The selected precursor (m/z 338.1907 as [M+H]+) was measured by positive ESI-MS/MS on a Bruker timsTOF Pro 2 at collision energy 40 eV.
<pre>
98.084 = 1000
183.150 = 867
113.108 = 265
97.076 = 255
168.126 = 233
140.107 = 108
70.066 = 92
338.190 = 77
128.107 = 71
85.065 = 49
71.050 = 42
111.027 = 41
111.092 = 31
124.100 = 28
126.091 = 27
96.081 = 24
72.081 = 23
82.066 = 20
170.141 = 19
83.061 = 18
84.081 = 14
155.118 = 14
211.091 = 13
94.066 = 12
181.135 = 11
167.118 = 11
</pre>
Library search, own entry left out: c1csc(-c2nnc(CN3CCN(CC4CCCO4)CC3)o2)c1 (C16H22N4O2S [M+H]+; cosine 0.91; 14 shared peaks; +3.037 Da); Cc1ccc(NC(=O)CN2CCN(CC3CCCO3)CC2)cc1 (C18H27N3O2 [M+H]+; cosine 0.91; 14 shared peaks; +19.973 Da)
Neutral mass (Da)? 337.1824
Possible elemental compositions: C14H25F6NO (-1.8 ppm), C17H27N3O2S (+3.0 ppm), C19H25F2NO2 (-5.7 ppm), C14H25F2N3O4 (+6.3 ppm), C18H28NO3P (+8.1 ppm); 28 CHNOPSFCl formulas within 10 ppm
What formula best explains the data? C17H27N3O2S
What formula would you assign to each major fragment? 183.150 C10H19N2O+, 168.126 C9H16N2O+, 140.107 C8H14NO+, 128.107 C7H14NO+, 113.108 C6H13N2+, 98.084 C5H10N2+, 97.076 C5H9N2+, 70.066 C4H8N+
Contained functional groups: amide, tertiary amine, piperazine, thiophene
Structure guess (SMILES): O=C(CN1CCN(CC2CCCO2)CC1)NCCc1ccsc1
